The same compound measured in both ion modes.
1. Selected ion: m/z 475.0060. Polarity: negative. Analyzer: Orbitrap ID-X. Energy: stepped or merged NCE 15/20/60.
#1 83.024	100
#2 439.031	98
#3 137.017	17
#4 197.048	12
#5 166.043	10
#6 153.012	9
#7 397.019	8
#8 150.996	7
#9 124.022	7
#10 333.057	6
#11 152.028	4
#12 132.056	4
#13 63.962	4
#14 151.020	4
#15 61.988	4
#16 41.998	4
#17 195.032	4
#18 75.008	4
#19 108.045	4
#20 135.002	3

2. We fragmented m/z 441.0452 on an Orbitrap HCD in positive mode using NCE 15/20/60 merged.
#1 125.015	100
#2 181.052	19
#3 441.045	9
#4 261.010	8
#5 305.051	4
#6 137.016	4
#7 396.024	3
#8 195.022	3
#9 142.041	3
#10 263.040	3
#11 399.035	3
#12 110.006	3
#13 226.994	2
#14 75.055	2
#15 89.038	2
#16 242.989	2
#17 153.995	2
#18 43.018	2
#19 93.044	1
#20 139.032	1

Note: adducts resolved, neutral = 440.0366 from 475.0060 as [M+Cl]-; 440.0379 from 441.0452 as [M+H]+.
- Anyone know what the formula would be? C17H17ClN4O4S2
- What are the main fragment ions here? from the [M+Cl]- precursor, 197.048 C9H10ClN2O-; 195.032 C9H8ClN2O-; 83.024 C3H3N2O-; 63.962 O2S-; 41.998 CNO-
- Top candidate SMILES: c1(Cl)ccccc1CNC(=O)CNS(=O)(=O)c1cc(-c2noc(C)n2)sc1C
- Which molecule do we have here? N-[(2-CHLOROPHENYL)METHYL]-2-[2-METHYL-5-(5-METHYL-1,2,4-OXADIAZOL-3-YL)THIOPHENE-3-SULFONAMIDO]ACETAMIDE
